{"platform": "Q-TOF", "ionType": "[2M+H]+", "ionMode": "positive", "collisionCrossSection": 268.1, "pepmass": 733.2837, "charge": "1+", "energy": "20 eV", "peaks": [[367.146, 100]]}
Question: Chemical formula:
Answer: C21H19FN2O3
